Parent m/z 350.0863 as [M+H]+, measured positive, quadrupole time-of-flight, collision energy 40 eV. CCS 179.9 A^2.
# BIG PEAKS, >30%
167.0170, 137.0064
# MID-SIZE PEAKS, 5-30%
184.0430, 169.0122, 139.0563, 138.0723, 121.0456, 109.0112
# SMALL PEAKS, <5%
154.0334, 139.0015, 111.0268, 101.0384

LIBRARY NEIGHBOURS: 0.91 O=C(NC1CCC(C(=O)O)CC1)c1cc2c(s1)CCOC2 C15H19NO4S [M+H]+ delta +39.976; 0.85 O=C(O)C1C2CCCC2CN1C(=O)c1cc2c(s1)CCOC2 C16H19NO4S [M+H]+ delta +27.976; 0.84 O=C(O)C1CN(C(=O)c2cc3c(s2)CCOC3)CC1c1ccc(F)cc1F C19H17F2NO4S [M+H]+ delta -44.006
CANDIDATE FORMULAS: C17H16FNO4S (+1.8 ppm), C12H20ClN5OS2 (-2.2 ppm), C14H21Cl2N3OS (+2.2 ppm); 98 CHNOPSFCl formulas within 10 ppm
FORMULA: C17H16FNO4S
FRAGMENTS: 184.0430 C8H10NO2S+; 138.0723 C8H9FN+; 121.0456 C8H6F+
GROUPS: carboxylic acid; amide; benzene ring; thiophene; aryl fluoride
SMILES: CC(NC(=O)c1cc2c(s1)CCOC2)(C(=O)O)c1ccc(F)cc1
